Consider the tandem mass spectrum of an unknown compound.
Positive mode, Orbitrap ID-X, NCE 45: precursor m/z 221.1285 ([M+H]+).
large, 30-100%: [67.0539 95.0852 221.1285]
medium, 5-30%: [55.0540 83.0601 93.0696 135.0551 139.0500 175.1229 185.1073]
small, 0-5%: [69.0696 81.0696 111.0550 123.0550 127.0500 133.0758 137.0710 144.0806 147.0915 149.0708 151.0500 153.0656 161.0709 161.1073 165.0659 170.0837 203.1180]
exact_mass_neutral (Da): 220.1212. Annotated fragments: 185.1073 C12H13N2+; 139.0500 C6H7N2O2+; 95.0852 C7H11+; 93.0696 C7H9+; 67.0539 C5H7+. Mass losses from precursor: H4O2 (two waters) to 185.1073. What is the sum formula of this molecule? C12H16N2O2. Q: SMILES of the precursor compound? Cn1cc(C(=O)O)c(C2CC3CCC2C3)n1.
